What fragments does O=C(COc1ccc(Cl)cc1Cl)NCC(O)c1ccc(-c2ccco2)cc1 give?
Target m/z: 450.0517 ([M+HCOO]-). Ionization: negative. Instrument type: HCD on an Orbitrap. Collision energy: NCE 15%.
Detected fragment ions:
mz = [44.9976,75.0081,159.9717,160.9557,404.0452]
intensity = [3,100,4,18,9]
